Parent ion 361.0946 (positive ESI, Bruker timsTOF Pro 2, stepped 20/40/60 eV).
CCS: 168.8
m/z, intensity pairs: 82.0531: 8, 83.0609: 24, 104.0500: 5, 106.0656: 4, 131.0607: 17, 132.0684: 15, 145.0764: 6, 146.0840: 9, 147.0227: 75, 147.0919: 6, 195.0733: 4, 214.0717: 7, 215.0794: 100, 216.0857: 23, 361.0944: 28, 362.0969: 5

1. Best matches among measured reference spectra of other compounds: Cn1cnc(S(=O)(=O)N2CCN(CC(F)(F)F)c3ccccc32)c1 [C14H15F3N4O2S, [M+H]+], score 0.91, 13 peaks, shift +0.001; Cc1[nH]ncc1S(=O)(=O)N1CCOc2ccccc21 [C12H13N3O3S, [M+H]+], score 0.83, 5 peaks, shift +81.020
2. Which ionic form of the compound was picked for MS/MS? [M+H]+
3. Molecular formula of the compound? C14H15F3N4O2S
4. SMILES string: Cn1cc(S(=O)(=O)N2CCN(CC(F)(F)F)c3ccccc32)cn1
5. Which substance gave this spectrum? 1-[(1-methyl-1H-pyrazol-4-yl)sulfonyl]-4-(2,2,2-trifluoroethyl)-1,2,3,4-tetrahydroquinoxaline
